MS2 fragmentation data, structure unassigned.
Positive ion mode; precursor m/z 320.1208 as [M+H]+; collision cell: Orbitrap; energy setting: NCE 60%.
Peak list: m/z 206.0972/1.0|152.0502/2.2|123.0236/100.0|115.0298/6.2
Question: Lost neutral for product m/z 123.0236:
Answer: C9H12FN3O
Question: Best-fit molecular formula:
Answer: C16H15F2N3O2
Question: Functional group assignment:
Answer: amide; benzene ring; piperidine; pyrimidine; aryl fluoride
Question: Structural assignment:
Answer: O=C(c1ccccc1F)N1CCC(Oc2ncc(F)cn2)CC1
